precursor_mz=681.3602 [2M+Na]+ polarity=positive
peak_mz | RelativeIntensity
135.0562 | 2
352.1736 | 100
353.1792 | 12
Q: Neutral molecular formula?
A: C17H23N5O2
Q: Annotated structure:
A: Cc1nc(C2(NC(=O)c3n[nH]c4c3CCC4)CCCCCC2)no1
Q: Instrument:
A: Bruker timsTOF Pro 2
Q: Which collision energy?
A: 40 eV
Q: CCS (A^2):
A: 262.3
